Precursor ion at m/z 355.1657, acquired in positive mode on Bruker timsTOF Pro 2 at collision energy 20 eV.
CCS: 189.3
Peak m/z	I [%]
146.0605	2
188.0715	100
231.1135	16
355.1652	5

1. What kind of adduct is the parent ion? [M+H]+
2. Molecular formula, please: C20H22N2O4
3. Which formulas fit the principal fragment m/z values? 231.1135 C13H15N2O2+, 188.0715 C11H10NO2+
4. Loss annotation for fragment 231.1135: C7H8O2
5. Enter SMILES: COc1ccccc1OCCNC(=O)c1ccc2c(c1)CCN2C(C)=O
6. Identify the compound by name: 1-acetyl-N-[2-(2-methoxyphenoxy)ethyl]-2,3-dihydro-1H-indole-5-carboxamide
